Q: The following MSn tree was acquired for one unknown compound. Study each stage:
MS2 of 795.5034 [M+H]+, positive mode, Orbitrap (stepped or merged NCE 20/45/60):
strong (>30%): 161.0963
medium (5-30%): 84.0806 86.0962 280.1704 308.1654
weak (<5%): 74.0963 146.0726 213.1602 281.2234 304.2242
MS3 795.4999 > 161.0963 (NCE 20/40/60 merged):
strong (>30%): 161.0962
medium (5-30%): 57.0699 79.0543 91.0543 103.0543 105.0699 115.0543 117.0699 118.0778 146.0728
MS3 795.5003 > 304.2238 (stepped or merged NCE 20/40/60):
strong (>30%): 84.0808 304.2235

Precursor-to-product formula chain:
C43H67N6O8+ -(C32H54N6O7)-> C11H13O+
C43H67N6O8+ -(C29H37N3O4)-> C14H30N3O4+
Formula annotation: C43H66N6O8. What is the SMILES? CCN(CC)CCCCC(NC(=O)C(CC(C)C)NC(=O)C(C)NC(=O)C(Cc1ccccc1)NC(=O)c1ccc(C(C)(C)C)cc1)C(=O)NC(CO)C(=O)OC.
